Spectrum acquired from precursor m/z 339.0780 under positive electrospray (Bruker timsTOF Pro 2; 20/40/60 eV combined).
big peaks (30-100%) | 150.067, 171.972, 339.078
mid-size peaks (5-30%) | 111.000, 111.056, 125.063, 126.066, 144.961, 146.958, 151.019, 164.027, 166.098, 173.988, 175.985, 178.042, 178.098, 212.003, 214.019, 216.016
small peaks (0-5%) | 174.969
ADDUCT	[M+H]+
NEUTRAL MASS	338.0701
PRECURSOR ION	C15H17Cl2N4O+
FRAGMENTS	214.019 C10H10Cl2N+; 171.972 C7H4Cl2N+; 150.067 C7H8N3O+
FORMULA	C15H16Cl2N4O
RDBE	9
GROUPS	aniline nitrogen; benzene ring; pyrrolidine; aryl chloride
SMILES	Cn1ccnc(NC2CCN(c3ccc(Cl)cc3Cl)C2)c1=O
